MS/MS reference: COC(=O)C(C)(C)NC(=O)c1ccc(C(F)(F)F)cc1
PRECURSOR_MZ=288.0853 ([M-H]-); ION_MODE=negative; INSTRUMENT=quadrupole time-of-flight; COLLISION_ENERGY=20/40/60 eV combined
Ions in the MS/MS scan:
mz:
288.0866; 256.0596; 244.0941; 228.0646; 212.0682; 187.0378; 170.0222; 145.0271
Height:
65; 19; 2; 81; 4; 27; 8; 100
Collision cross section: 162.8
